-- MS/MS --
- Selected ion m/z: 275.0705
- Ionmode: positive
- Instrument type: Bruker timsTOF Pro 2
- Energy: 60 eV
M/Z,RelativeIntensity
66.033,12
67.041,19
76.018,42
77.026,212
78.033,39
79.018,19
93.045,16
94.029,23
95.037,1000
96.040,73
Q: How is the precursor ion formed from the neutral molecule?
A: [M+H]+
Q: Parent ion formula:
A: C10H15N2O5S+
Q: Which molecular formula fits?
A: C10H14N2O5S
Q: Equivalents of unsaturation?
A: 5
Q: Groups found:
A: carboxylic acid, sulfonamide, pyridine
Q: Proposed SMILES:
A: c1nc(OCC)ccc1S(=O)(=O)NC(C)C(=O)O
